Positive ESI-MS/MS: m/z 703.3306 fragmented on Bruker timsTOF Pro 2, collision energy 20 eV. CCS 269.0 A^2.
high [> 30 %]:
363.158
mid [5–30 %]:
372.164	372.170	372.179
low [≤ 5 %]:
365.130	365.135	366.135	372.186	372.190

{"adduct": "[2M+Na]+", "formula": "C19H21FN4O"}
